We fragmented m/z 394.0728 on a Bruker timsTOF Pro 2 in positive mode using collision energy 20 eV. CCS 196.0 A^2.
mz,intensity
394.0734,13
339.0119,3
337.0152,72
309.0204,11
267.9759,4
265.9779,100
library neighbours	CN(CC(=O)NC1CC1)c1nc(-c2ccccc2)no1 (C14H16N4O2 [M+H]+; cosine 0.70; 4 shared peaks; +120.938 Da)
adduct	[M+H]+
candidate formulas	C11H17Cl2N9OS (+0.4 ppm), C18H17Cl2N3O3 (+2.1 ppm), C11H18F2NO10P (+4.8 ppm), C13H17Cl2F4N3O2 (+5.4 ppm), C16H10F3N5O4 (-7.5 ppm); 175 CHNOPSFCl formulas within 10 ppm
formula	C18H17Cl2N3O3
smiles	C(=O)(CN(C)C(=O)c1ccc(Oc2cccc(Cl)c2Cl)nc1)NC1CC1
